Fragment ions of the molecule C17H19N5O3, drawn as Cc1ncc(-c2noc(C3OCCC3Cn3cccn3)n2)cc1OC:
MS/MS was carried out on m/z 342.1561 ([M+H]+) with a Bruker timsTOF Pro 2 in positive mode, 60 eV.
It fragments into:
mz=81.045, relInt=2
mz=83.050, relInt=28
mz=92.050, relInt=3
mz=105.045, relInt=42
mz=106.053, relInt=25
mz=107.037, relInt=6
mz=121.040, relInt=2
mz=121.064, relInt=3
mz=121.076, relInt=2
mz=122.061, relInt=6
mz=134.048, relInt=100
mz=149.072, relInt=97
mz=150.042, relInt=4
mz=164.083, relInt=2
mz=165.067, relInt=11
mz=192.078, relInt=3
Collision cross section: 182.5
